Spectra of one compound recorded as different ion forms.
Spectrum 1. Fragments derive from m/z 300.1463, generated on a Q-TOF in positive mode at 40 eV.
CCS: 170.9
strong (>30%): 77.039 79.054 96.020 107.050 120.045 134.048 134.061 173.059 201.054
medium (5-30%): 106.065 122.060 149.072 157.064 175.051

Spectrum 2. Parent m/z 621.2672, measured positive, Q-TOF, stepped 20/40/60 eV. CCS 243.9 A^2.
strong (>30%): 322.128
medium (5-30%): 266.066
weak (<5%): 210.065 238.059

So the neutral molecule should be 299.1390 from 300.1463 as [M+H]+, 299.1390 from 621.2672 as [2M+Na]+.
{"formula": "C15H17N5O2", "fragments": "from the [2M+Na]+ precursor, 322.128 C15H17N5NaO2+, 266.066 C11H9N5NaO2+", "smiles": "COc1ccccc1-c1noc(-c2cn(C(C)(C)C)nn2)n1"}
